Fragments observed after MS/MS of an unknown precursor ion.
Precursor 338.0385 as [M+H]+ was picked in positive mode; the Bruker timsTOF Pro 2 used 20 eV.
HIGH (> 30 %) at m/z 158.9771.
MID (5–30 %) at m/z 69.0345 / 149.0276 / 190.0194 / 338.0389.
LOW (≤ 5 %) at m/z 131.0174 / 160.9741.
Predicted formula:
C13H17Cl2NO3S
Deduced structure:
CC(CS(C)(=O)=O)C(=O)N(C)Cc1cccc(Cl)c1Cl
